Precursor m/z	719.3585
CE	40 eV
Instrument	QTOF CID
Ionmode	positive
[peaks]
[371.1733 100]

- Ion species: [2M+Na]+
- If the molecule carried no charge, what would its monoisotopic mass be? 348.1838
- Predicted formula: C22H24N2O2
